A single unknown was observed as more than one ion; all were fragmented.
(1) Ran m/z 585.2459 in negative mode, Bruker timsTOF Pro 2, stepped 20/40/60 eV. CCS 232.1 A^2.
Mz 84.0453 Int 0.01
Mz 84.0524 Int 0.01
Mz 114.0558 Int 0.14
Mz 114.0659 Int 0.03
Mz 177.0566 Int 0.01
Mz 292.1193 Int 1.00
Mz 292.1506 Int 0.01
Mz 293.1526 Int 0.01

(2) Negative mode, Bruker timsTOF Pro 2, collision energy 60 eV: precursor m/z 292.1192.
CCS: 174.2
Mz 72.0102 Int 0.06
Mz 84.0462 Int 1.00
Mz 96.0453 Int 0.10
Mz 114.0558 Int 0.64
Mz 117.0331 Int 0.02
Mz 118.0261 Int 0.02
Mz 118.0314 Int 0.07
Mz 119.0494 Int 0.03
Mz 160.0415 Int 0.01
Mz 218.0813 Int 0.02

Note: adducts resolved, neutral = 293.1266 from 585.2459 as [2M-H]-, 293.1265 from 292.1192 as [M-H]-.
FORMULA	C15H19NO5
FRAGMENTS	from the [2M-H]- precursor, 292.1193 C15H18NO5-; 114.0558 C5H8NO2-
SMILES	COc1ccc(C(CC(=O)O)NC(=O)C2CCCO2)cc1
NAME	3-(4-methoxyphenyl)-3-{[(2S)-oxolan-2-yl]formamido}propanoic acid
